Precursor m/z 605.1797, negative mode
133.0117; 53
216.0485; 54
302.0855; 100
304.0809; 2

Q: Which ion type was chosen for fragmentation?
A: [2M-H]-
Q: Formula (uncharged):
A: C16H17NO3S
Q: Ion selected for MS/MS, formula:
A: C32H33N2O6S2-
Q: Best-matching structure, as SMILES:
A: CC(CN(C(=O)c1cc2ccccc2s1)C1CC1)C(=O)O
Q: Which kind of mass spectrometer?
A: Bruker timsTOF Pro 2
Q: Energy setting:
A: stepped 20/40/60 eV
Q: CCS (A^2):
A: 232.4
